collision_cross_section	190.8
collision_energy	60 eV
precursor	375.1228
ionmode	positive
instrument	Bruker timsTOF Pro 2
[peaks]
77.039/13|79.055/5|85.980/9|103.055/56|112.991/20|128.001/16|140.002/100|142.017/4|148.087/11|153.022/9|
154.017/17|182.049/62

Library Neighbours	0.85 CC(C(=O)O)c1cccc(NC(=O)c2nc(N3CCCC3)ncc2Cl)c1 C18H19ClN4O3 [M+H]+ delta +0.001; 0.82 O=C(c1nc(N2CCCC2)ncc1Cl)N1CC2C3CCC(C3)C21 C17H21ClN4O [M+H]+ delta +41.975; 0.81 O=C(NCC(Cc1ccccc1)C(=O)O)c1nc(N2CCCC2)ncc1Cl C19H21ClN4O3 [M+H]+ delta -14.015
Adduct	[M+H]+
Neutral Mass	374.1146
Formula	C18H19ClN4O3
Smiles	c1cccc(C(CNC(=O)c2nc(N3CCCC3)ncc2Cl)C(=O)O)c1
